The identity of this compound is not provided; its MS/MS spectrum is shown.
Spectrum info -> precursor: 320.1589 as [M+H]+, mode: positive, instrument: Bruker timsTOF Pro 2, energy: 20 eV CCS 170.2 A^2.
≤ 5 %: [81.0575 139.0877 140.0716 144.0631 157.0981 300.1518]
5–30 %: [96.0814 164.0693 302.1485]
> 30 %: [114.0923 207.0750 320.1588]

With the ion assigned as [M+H]+, the free molecule has mass 320.1589 - 1.0073 = 319.1516.
Filtering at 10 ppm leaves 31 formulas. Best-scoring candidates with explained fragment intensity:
C10H22N7O3P -1.7 ppm, 99%
C14H20F3N3O2 +2.7 ppm, 100%
C12H17N9O2 +3.5 ppm, 99%
The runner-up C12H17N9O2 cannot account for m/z 300.1518, which C14H20F3N3O2 explains as C14H20F2N3O2+.
Result: C14H20F3N3O2 explains the most MS/MS signal at +2.7 ppm, RDBE 5.
Which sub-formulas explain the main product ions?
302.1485 C14H19F3N3O+, loss of water (H2O)
207.0750 C8H10F3N2O+, loss of C6H11NO
164.0693 C7H9F3N+, loss of C7H12N2O2
114.0923 C6H12NO+, loss of C8H9F3N2O
96.0814 C6H10N+, loss of C8H11F3N2O2
Pretty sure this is O=C(NCC12CNCC1(C(F)(F)F)C2)N1CC(O)(C2CC2)C1 - formula checks out as C14H20F3N3O2.
